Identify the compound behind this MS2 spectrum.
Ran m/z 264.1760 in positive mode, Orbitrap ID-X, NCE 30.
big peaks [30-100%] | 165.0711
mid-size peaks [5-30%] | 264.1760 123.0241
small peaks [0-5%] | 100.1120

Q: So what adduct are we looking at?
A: [M+H]+
Q: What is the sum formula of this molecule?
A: C16H22FNO
Q: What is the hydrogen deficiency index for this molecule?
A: 6
Q: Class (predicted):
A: Organooxygen compounds / Carbonyl compounds
Q: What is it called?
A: Melperone
Q: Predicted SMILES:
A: CC1CCN(CCCC(=O)c2ccc(F)cc2)CC1
